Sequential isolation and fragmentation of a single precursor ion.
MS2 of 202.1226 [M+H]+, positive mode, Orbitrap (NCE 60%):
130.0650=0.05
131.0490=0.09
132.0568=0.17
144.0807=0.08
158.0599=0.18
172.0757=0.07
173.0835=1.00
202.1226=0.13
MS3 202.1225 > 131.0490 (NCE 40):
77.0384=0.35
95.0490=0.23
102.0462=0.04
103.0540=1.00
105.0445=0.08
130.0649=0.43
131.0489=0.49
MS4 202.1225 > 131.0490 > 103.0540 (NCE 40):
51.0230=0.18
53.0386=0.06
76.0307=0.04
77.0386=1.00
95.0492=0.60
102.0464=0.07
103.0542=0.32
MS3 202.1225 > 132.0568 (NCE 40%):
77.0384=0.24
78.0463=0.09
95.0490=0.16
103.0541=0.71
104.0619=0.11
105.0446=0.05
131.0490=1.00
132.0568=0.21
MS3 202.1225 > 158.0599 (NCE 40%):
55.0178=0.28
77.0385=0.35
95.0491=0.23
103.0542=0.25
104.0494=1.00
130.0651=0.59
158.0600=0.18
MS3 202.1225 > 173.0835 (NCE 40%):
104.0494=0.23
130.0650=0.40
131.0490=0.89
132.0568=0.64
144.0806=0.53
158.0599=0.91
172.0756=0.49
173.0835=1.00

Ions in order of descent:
C13H16NO+ -(C3H8)-> C10H8NO+
C13H16NO+ -(C2H5)-> C11H11NO+
Question: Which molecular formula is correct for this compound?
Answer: C13H15NO
Question: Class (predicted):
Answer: Organoheterocyclic compounds > Quinolines and derivatives
Question: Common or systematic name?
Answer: Leptomerine
Question: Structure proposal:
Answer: CCCc1cc(=O)c2ccccc2n1C
Question: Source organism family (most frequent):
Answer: Rutaceae
